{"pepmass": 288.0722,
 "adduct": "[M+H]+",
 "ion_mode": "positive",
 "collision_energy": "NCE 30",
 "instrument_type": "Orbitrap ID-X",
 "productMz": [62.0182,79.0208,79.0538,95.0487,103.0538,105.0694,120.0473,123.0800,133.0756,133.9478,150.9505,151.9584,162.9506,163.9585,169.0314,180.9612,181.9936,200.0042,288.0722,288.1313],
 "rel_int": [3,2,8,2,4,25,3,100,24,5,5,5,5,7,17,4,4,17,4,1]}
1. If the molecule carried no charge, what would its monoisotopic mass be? 287.0650
2. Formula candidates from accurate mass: C12H17NO3S2 (-0.2 ppm), C14H16Cl2FN (+1.9 ppm), C11H13NO8 (+2.8 ppm), C9H18FNO4S2 (-4.2 ppm); 18 CHNOPSFCl formulas within 5 ppm
3. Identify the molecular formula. C12H17NO3S2
4. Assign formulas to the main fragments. 169.0314 C8H9O2S+; 163.9585 C4H4O3S2+; 162.9506 C4H3O3S2+; 105.0694 C8H9+; 79.0538 C6H7+
5. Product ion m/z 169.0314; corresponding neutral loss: C4H9NOS
6. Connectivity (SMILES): CCc1cccc(S(=O)(=O)N=S2(=O)CCCC2)c1
